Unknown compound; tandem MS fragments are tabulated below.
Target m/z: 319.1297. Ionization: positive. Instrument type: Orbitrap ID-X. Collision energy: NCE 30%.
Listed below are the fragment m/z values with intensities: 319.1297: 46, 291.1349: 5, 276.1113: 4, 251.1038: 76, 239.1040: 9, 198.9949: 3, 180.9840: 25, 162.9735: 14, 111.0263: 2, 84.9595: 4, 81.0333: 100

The [M+H]+ assignment implies a neutral mass of 319.1297 - 1.0073 = 318.1224 Da.
formula_candidates=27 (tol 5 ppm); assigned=C17H14N6O; error=-1.5 ppm; rdbe=14
Fragments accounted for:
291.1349 C16H15N6+, loss of carbon monoxide (CO)
251.1038 C13H11N6+, loss of C4H4O
239.1040 C12H11N6+, loss of C5H4O
81.0333 C5H5O+, loss of C12H10N6
Which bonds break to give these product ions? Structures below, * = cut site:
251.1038 *CNc1nc(Nc2ccccc2)c2nccnc2n1
239.1040 *Nc1nc(Nc2ccccc2)c2nccnc2n1
81.0333 *Cc1ccco1
Record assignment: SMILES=c1ccc(Nc2nc(NCc3ccco3)nc3nccnc23)cc1; formula=C17H14N6O
